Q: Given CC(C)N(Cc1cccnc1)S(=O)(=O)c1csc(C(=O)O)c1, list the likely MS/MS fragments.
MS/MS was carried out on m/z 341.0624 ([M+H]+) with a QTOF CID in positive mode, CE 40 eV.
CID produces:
mz,intensity,formula
92.051,37,C6H6N+
93.058,130,C6H7N+
94.066,215,C6H8N+
107.062,60,C6H7N2+
118.066,23,C8H8N+
120.069,60,
132.081,24,C9H10N+
135.092,999,C8H11N2+
149.108,51,C9H13N2+
281.005,38,C11H9N2O3S2+
299.016,38,C11H11N2O4S2+
